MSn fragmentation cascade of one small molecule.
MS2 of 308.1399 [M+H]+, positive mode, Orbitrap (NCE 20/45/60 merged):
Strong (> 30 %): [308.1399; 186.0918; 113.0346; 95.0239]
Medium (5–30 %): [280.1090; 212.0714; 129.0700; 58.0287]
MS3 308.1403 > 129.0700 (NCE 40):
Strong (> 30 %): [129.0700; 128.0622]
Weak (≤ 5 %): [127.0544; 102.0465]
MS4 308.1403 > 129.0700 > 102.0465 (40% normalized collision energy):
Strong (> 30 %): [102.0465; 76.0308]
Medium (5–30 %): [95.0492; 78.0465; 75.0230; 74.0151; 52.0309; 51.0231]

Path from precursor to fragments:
C18H18N3O2+ -(C8H9N3O2)-> C10H9+ -(C2H3)-> C8H6+
Deduce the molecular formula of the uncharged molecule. C18H17N3O2. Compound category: Naphthalenecarboxylic acids and derivatives. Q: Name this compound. Orteronel. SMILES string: c1c(C(=O)NC)ccc2cc(C3(O)CCn4cncc43)ccc12.
